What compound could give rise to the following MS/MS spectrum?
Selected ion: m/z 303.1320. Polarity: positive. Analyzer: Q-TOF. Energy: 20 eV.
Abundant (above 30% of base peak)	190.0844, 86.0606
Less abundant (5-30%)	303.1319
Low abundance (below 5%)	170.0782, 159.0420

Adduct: [M+H]+
Formula: C14H17F3N2O2
Groups: amide; secondary amine; benzene ring; morpholine; trifluoromethyl
Smiles: CN(Cc1ccccc1C(F)(F)F)C(=O)C1COCCN1
